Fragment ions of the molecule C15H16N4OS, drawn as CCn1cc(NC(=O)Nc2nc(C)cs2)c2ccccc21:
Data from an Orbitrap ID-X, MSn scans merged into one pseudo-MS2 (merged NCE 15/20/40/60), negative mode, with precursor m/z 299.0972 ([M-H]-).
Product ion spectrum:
- dominant (>30%): 41.014 [CHN2-], 113.017 [C4H5N2S-]
- intermediate (5-30%): 65.014, 97.994 [C3H2N2S-], 299.097 [C15H15N4OS-]
- minor (<5%): 40.007 [CN2-], 57.975, 80.038
